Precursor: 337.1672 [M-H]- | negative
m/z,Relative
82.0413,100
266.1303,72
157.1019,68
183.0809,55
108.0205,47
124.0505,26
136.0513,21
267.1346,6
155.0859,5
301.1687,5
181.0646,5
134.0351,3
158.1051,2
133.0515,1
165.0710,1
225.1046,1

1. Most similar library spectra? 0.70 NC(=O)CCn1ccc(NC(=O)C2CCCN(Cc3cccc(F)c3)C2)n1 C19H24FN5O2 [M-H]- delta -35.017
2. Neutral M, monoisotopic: 338.1743
3. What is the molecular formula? C19H22N4O2
4. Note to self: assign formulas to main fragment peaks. 266.1303 C16H16N3O-, 183.0809 C13H11O-, 157.1019 C12H13-, 108.0205 C4H2N3O-, 82.0413 C3H4N3-
5. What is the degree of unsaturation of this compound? 11
6. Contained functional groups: amide, benzene ring, pyrazole
7. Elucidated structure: n1(CCC(N)=O)ccc(NC(=O)C2CC23CCCc2ccccc23)n1
8. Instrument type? Bruker timsTOF Pro 2
9. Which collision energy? 40 eV
10. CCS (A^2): 189.9
